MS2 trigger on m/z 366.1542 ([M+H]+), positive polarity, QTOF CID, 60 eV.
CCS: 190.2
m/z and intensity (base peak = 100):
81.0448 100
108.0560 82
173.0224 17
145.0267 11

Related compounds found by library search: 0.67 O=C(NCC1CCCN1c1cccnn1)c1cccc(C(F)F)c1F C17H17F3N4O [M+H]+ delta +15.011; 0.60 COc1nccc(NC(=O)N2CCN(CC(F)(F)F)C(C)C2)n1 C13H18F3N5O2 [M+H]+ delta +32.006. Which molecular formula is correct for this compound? C17H18F3N5O. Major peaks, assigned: 173.0224 C8H4F3O+; 145.0267 C7H4F3+; 108.0560 C5H6N3+; 81.0448 C4H5N2+. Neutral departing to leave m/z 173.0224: C9H15N5. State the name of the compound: 5-({4-[3-(trifluoromethyl)benzoyl]piperazin-1-yl}methyl)pyrazin-2-amine. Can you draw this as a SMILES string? C(=O)(c1cccc(C(F)(F)F)c1)N1CCN(Cc2cnc(N)cn2)CC1.
